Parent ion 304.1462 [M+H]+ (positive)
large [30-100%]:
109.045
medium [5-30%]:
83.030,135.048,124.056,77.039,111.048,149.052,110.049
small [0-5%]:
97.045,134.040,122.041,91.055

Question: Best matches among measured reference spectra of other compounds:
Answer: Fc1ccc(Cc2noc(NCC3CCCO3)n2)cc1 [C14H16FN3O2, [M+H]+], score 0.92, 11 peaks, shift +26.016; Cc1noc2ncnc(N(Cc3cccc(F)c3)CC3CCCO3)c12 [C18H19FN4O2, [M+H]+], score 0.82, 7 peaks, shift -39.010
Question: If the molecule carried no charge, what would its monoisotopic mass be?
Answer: 303.1383
Question: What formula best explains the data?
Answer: C16H18FN3O2
Question: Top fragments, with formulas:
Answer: 149.052 C8H6FN2+; 109.045 C7H6F+; 77.039 C6H5+
Question: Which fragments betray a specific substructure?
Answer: 109.045 = fluorobenzyl, 91.055 = benzyl/tropylium, 77.039 = phenyl
Question: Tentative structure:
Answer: Fc1ccc(Cc2noc(NC3CCOC3C3CC3)n2)cc1
Question: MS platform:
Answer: Bruker timsTOF Pro 2
Question: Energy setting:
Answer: 60 eV
Question: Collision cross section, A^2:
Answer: 168.1
